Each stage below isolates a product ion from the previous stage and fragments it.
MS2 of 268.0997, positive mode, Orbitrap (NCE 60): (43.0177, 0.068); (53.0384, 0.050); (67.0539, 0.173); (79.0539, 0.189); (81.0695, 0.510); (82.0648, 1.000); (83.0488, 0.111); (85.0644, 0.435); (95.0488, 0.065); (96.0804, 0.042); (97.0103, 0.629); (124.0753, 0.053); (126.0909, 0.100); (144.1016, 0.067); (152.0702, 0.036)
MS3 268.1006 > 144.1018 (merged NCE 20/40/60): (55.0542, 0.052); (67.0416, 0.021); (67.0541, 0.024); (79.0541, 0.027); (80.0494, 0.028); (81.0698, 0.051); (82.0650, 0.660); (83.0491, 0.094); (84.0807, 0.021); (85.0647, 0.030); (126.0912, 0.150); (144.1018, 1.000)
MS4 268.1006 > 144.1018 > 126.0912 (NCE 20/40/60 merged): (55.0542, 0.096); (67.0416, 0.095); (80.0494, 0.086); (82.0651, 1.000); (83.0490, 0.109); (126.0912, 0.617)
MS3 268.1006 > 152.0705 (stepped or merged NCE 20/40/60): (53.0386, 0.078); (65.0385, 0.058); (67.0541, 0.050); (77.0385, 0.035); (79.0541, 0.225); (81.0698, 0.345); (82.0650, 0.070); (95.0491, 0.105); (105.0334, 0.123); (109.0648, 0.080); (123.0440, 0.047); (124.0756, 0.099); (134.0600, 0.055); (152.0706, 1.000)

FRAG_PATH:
C13H18NO3S+ -(C6H4OS)-> C7H14NO2+ -(H2O)-> C7H12NO+
C13H18NO3S+ -(C5H8OS)-> C8H10NO2+
{"adduct": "[M+H]+", "formula": "C13H17NO3S", "smiles": "O=C(O)CC1CCN(C(=O)Cc2cccs2)CC1"}
